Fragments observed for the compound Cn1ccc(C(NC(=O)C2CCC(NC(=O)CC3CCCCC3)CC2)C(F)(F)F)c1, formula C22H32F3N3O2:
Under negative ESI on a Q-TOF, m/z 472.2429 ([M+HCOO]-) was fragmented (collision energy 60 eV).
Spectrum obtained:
High (above 30% of base peak): m/z 124.077 / 227.106 / 242.130
Mid (5-30%): m/z 68.997 / 123.082 / 140.108
Low (below 5%): m/z 141.092 / 166.123
